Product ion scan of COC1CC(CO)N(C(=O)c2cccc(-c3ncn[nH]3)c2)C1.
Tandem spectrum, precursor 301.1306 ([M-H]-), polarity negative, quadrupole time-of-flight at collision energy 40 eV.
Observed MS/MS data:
strong (>30%): 143.0501 144.0566 239.0952 271.1211
medium (5-30%): 172.0516 187.0627 188.0471 197.0468 198.0545 199.0628 211.0624 213.0769 221.0843 237.0776 251.0938 269.1056 301.1318
weak (<5%): 116.0504 225.0759 283.1199
CCS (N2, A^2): 172.4
